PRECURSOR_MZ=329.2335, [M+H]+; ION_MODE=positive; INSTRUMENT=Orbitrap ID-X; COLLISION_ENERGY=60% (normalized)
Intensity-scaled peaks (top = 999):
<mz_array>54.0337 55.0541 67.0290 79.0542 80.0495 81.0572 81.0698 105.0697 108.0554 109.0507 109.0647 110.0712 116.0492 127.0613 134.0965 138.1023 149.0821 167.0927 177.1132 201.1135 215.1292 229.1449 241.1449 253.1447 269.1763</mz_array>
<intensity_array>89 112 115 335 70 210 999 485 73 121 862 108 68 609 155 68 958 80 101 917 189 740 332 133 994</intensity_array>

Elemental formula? C19H28N4O
What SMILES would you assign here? CCn1c(Cc2ccccc2C)nnc1N1CCCC(C)(OC)C1
